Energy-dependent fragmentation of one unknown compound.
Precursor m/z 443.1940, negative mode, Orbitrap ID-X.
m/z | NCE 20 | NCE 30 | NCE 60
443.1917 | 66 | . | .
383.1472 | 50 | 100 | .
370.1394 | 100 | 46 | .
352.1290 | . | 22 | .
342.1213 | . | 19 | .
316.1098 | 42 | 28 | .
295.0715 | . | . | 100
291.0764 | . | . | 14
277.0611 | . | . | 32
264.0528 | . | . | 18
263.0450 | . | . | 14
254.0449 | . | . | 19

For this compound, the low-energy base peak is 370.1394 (C19H20N3O5-) and the high-energy base peak is 295.0715 (C16H11N2O4-).
How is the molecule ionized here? [M-H]-. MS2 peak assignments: 370.1394 C19H20N3O5-; 352.1290 C19H18N3O4-; 342.1213 C18H18N2O5-; 316.1098 C19H14N3O2-; 295.0715 C16H11N2O4-; 291.0764 C17H11N2O3-; 277.0611 C16H9N2O3-; 263.0450 C15H7N2O3-. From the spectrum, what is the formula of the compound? C22H28N4O6. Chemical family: Benzenoids > Anthracenes > Anthraquinones. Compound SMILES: O=C1c2c(O)ccc(O)c2C(=O)c2c(NCCNCCO)ccc(NCCNCCO)c21. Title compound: mitoxantrone.
